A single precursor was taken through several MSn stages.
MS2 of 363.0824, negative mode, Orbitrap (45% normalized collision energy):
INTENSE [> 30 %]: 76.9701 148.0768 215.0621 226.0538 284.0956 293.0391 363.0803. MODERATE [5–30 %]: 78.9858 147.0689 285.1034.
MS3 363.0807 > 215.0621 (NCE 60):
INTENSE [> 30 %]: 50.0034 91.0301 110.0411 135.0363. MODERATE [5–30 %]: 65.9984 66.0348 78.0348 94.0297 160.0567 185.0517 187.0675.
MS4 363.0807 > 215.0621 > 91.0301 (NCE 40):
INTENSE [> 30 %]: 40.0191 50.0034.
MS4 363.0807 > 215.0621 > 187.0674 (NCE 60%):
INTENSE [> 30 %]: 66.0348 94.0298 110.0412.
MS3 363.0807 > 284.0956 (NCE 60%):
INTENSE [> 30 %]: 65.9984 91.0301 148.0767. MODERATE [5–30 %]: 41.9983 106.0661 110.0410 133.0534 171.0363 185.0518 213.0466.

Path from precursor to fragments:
C17H16FN2O4S- -(C5H8O3S)-> C12H8FN2O- -(CO)-> C11H8FN2-
C17H16FN2O4S- -(CH3O2S)-> C16H13FN2O2-
Which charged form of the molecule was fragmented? [M-H]-. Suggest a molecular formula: C17H17FN2O4S. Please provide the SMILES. CC1(C)Oc2cc(NS(C)(=O)=O)ccc2N(c2ccc(F)cc2)C1=O.
